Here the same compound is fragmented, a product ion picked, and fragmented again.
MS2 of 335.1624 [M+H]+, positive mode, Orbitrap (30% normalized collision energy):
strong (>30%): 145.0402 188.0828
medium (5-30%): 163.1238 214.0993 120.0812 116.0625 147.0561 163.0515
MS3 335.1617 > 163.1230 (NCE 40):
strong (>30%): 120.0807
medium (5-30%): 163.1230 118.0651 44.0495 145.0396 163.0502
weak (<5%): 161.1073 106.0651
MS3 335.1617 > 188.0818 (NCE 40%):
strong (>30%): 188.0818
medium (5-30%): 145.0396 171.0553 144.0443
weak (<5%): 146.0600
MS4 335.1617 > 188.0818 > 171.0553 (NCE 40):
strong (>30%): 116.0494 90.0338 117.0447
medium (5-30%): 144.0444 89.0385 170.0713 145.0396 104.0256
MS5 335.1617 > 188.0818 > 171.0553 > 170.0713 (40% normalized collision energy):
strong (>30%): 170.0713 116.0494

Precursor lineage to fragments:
C18H19N6O+ -(C8H4N4O)-> C10H15N2+
Q: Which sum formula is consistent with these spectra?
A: C18H18N6O
Q: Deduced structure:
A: O=C(c1ccccc1-n1cnnn1)N1CCN(c2ccccc2)CC1
